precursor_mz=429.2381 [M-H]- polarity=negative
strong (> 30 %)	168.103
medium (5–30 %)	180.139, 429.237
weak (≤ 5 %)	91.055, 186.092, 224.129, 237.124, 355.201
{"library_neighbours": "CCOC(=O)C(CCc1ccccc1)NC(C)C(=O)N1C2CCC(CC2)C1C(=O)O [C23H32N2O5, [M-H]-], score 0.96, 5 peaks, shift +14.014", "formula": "C24H34N2O5", "smiles": "CCOC(=O)C(CCc1ccccc1)NC(C)C(=O)N1C(C(=O)O)CC2CCCCC21", "name": "trandolapril", "instrument": "Orbitrap ID-X", "collision_energy": "NCE 30"}
